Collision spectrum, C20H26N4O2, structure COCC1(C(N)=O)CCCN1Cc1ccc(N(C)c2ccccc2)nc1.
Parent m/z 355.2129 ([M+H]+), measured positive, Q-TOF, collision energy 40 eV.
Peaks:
94.066 [6]
107.073 [3]
114.092 [5]
167.074 [3]
169.082 [3]
170.095 [6]
180.081 [5]
182.094 [6]
183.092 [15]
185.108 [11]
197.108 [97]
199.123 [100]
CCS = 191.0
